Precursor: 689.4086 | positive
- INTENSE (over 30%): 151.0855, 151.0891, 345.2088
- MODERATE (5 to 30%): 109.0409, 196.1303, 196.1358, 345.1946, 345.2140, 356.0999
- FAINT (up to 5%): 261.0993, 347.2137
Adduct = [2M+H]+
Formula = C19H25FN4O
Precursor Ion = C38H51F2N8O2+
Fragments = 345.2088 C19H26FN4O+
Instrument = Bruker timsTOF Pro 2
Collision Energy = 20/40/60 eV combined
Ccs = 283.0
